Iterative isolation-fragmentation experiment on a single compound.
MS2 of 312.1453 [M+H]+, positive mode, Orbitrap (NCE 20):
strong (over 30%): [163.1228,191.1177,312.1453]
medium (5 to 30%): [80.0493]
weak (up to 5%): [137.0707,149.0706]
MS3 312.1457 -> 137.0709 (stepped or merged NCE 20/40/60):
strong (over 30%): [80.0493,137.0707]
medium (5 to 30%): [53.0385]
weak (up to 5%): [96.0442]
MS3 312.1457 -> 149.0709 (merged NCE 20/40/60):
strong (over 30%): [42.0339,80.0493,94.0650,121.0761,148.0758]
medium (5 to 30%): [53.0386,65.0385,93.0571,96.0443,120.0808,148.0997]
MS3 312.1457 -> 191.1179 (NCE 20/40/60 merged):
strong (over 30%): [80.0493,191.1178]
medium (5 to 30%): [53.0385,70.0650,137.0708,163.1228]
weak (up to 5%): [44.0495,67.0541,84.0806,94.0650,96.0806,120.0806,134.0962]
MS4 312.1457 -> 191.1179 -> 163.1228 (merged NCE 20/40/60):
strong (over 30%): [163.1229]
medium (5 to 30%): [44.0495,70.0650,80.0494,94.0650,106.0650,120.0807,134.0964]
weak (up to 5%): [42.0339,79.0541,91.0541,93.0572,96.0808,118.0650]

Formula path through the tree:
C16H18N5O2+ -(C9H9N3O)-> C7H9N2O+
C16H18N5O2+ -(C8H9N3O)-> C8H9N2O+
C16H18N5O2+ -(C5H3N3O)-> C11H15N2O+ -(CO)-> C10H15N2+
What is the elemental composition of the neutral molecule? C16H17N5O2. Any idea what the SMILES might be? C1CCN(C(=O)Cn2cccc2)CC1Oc1nccnc1C#N.
